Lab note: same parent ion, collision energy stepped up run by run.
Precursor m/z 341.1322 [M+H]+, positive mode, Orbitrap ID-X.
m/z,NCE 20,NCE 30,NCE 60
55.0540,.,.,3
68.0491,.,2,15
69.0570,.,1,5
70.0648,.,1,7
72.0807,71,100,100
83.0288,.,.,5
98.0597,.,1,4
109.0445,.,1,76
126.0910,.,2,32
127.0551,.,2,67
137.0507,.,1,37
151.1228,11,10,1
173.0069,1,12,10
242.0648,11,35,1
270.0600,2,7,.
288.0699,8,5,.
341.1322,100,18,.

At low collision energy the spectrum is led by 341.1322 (C16H22FN2O3S+); at high energy, 72.0807 (C4H10N+) takes over.
Fragments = 242.0648 C11H13FNO2S+; 173.0069 C7H6FO2S+; 151.1228 C9H15N2+; 126.0910 C7H12NO+; 109.0445 C7H6F+; 72.0807 C4H10N+; 68.0491 C4H6N+
Formula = C16H21FN2O3S
Smiles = Cc1cc(F)cc(S(=O)(=O)N2CCC(C(=O)N3CCCC3)C2)c1
